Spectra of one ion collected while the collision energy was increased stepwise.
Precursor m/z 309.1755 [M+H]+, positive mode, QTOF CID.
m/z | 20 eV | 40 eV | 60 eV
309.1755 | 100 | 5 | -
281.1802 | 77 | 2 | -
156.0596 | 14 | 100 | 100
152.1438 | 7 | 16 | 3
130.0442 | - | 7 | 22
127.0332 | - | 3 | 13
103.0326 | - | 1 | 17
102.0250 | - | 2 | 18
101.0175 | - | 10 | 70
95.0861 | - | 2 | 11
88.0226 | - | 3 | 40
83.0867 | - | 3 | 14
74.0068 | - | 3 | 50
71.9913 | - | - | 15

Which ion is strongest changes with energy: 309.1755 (C15H25N4OS+) at the low end, 156.0596 (C6H10N3S+) at the high end.
Exercise: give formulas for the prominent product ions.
281.1802 C14H25N4S+; 156.0596 C6H10N3S+; 152.1438 C10H18N+; 130.0442 C4H8N3S+; 127.0332 C5H7N2S+; 101.0175 C3H5N2S+; 95.0861 C7H11+; 83.0867 C6H11+
Which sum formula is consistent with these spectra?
C15H24N4OS
Translate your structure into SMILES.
CCc1nsc(N2CCNC(=O)C2CC2CCCCC2)n1
Structure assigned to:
3-(cyclohexylmethyl)-4-(3-ethyl-1,2,4-thiadiazol-5-yl)piperazin-2-one
